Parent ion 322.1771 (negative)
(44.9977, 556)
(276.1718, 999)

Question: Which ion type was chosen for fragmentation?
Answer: [M+HCOO]-
Question: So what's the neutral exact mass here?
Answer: 277.1790
Question: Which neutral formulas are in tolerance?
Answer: C15H23N3O2 (-0.5 ppm), C8H23N9S (-2.9 ppm), C12H24FN3O3 (-4.6 ppm); 4 CHNOPSFCl formulas within 5 ppm
Question: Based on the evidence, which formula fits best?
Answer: C15H23N3O2
Question: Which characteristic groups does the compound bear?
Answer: amide, phenol, tertiary amine, benzene ring, piperazine
Question: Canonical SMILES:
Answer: CC(C(=O)NCc1cccc(O)c1)N1CCN(C)CC1
Question: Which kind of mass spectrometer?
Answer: Orbitrap ID-X
Question: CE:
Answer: NCE 15
